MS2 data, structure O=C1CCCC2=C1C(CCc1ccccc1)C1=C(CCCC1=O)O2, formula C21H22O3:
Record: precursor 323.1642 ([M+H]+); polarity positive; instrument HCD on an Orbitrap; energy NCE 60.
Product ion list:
Major, above 30% of base peak	201.091 [C13H13O2+]	217.086 [C13H13O3+]
Moderate, 5-30%	91.054 [C7H7+]	141.069 [C11H9+]	175.075 [C11H11O2+]	219.101 [C13H15O3+]
Minor, below 5%	55.018 [C3H3O+]	155.085 [C12H11+]	159.080 [C11H11O+]	217.123
